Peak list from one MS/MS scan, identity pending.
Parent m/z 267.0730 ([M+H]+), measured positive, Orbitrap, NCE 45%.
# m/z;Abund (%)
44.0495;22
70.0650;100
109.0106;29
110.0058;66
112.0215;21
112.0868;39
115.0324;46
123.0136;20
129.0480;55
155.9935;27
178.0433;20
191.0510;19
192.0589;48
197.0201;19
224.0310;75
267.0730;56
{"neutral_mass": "266.0660", "precursor_ion": "C11H15N4S2+", "fragments": "224.0310 C9H10N3S2+; 110.0058 C5H4NS+; 70.0650 C4H8N+", "formula": "C11H14N4S2", "rdbe": "7", "groups": "secondary amine; thioether; piperazine; thiophene", "smiles": "c1csc(C2=NN=C(N3CCNCC3)SC2)c1", "name": "ZERENEX ZXG007313"}
